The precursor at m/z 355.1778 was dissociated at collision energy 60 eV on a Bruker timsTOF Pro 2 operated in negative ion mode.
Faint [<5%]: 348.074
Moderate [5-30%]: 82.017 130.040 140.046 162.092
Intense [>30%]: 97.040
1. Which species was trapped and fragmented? [M-H]-
2. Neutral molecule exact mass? 356.1848
3. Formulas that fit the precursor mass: C19H24N4O3 (+0.7 ppm), C18H29ClN2O3 (-4.5 ppm), C10H29N8O2PS (-5.9 ppm), C17H34Cl2O3 (-9.6 ppm); 51 CHNOPSFCl formulas within 10 ppm
4. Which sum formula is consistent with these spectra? C19H24N4O3
5. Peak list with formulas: 162.092 C10H12NO-; 140.046 C5H6N3O2-; 130.040 C7H4N3-; 97.040 C4H5N2O-; 82.017 C3H2N2O-
6. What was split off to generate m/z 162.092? C9H11N3O2
7. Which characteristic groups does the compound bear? amide, benzene ring, pyrazole
8. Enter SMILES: c1ccccc1C(C)CC(=O)NC1CC(NC(=O)c2cc(O)n(C)n2)C1
